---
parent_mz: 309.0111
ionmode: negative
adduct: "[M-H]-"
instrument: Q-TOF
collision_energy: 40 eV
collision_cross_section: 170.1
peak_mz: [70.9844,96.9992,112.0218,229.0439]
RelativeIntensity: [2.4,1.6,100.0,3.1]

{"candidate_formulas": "C9H14Cl2F2O5 (-0.8 ppm), C13H11ClN2O3S (+1.6 ppm), C9H15N2O4PS2 (-8.7 ppm), C9H13Cl2N4O2P (+9.9 ppm); 92 CHNOPSFCl formulas within 10 ppm", "formula": "C13H11ClN2O3S", "fragments": "229.0439 C12H9N2OS-; 112.0218 C5H6NS-", "groups": "carboxylic acid, amide, benzene ring, thiazole, aryl chloride", "smiles": "Cc1nc(CC(=O)Nc2cc(Cl)cc(C(=O)O)c2)cs1"}
